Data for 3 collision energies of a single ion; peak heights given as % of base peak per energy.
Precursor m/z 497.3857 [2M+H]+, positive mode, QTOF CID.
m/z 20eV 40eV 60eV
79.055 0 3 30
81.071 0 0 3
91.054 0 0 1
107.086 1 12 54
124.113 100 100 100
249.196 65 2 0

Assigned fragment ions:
249.196 C15H25N2O+; 124.113 C8H14N+; 107.086 C8H11+; 79.055 C6H7+
Which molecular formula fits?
C15H24N2O
Any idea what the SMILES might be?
CCC1(NC(=O)NC2C3C4CCC(C4)C23)CCC1
